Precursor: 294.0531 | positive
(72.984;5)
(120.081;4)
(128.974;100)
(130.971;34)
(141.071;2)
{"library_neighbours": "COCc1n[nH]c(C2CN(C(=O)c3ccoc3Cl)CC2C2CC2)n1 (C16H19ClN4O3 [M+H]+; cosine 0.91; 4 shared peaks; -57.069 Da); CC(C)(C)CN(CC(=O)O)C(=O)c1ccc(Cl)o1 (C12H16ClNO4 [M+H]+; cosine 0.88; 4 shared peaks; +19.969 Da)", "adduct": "[M+H]+", "formula": "C14H12ClNO4", "precursor_ion": "C14H13ClNO4+", "fragments": "128.974 C5H2ClO2+; 120.081 C8H10N+; 72.984 C3H2Cl+", "diagnostic_ions": "120.081 = phenylalanine immonium", "smiles": "O=C(NC(Cc1ccccc1)C(=O)O)c1ccc(Cl)o1", "instrument": "Bruker timsTOF Pro 2", "collision_energy": "40 eV", "ccs": "158.6"}
